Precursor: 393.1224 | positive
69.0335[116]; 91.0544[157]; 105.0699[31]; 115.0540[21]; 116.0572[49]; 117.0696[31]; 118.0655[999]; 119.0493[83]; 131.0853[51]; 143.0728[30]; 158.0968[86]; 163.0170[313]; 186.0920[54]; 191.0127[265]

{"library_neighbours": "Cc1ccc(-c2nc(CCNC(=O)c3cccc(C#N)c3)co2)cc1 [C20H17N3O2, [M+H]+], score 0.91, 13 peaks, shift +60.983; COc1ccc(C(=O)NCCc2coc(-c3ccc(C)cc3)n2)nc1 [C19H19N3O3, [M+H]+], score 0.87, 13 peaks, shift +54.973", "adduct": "[M+H]+", "candidate_formulas": "C15H28ClF2O3PS (-0.5 ppm), C20H16F4N2O2 (+0.8 ppm), C14H18F6N2O4 (-5.0 ppm), C13H22ClN6O4P (+5.8 ppm); 162 CHNOPSFCl formulas within 10 ppm", "formula": "C20H16F4N2O2", "fragments": "163.0170 C7H3F4+, 158.0968 C11H12N+, 118.0655 C8H8N+, 91.0544 C7H7+", "rdbe": "12", "smiles": "Cc1ccc(-c2nc(CCNC(=O)c3ccc(C(F)(F)F)c(F)c3)co2)cc1", "instrument": "Bruker timsTOF Pro 2", "collision_energy": "60 eV", "ccs": "190.8"}
